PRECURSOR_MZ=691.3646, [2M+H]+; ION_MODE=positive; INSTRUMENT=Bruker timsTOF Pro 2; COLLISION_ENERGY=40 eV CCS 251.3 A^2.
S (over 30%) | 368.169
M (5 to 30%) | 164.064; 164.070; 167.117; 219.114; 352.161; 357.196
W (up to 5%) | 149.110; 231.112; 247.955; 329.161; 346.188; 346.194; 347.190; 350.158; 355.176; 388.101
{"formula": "C17H23N5O3", "precursor_ion": "C34H47N10O6+", "fragments": "346.188 C17H24N5O3+, 231.112 C13H15N2O2+, 219.114 C12H15N2O2+, 167.117 C9H15N2O+, 164.070 C9H10NO2+", "smiles": "CCOc1nc(C)ccc1C(=O)N1CCCC(O)(Cn2ccnn2)C1", "name": "1-(2-ethoxy-6-methylpyridine-3-carbonyl)-3-[(1H-1,2,3-triazol-1-yl)methyl]piperidin-3-ol"}
